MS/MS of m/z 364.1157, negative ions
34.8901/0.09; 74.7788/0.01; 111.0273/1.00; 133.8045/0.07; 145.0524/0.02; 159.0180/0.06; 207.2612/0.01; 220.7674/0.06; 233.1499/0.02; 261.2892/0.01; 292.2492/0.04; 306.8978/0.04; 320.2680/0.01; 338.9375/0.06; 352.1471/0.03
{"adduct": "[M-H]-", "formula": "C17H23N3O2S2", "fragments": "111.0273 C6H7S-", "rdbe": "8", "groups": "sulfonamide, pyridine, piperidine, thiophene", "smiles": "C1CC(CNS(=O)(=O)c2cc(C)c(C)s2)CCN1c1ccncc1", "name": "4,5-dimethyl-N-{[1-(pyridin-4-yl)piperidin-4-yl]methyl}thiophene-2-sulfonamide", "instrument": "Bruker timsTOF Pro 2", "collision_energy": "60 eV", "ccs": "202.3"}
